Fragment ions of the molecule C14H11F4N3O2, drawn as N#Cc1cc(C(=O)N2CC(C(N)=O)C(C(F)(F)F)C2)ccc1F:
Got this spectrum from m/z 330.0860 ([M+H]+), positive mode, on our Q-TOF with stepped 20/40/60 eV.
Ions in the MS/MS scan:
m/z = 148.022, 120.025, 330.086, 100.019, 313.060
Height = 100, 25, 20, 9, 6
label = -, C7H3FN+, C14H12F4N3O2+, C7H2N+, C14H9F4N2O2+
Ion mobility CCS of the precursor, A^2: 170.0
